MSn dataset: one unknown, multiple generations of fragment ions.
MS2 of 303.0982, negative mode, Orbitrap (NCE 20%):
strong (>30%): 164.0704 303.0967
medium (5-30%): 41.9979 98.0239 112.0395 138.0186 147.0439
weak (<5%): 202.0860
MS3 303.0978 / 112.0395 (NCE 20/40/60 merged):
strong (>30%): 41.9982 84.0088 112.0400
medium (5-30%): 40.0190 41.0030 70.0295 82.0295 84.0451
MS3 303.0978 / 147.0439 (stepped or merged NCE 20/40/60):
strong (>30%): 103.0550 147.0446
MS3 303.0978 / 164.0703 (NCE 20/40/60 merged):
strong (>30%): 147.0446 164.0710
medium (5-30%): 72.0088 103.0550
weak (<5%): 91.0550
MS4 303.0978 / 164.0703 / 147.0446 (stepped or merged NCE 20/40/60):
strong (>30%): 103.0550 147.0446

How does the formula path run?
C15H15N2O5-, minus C10H9NO3 gives C5H6NO2-
Adduct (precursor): [M-H]-
What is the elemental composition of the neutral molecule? C15H16N2O5
Annotation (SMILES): O=C(CCc1cc(=O)[nH]o1)NC(Cc1ccccc1)C(=O)O
